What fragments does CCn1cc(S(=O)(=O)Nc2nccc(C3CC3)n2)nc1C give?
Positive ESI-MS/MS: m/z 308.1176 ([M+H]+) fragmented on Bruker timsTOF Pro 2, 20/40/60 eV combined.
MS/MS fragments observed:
peak M/Z INTENSITY
1 80.037 2
2 81.045 3
3 109.076 17
4 111.092 10
5 129.048 2
6 134.072 2
7 173.038 78
8 175.035 5
9 244.156 16
10 308.118 100
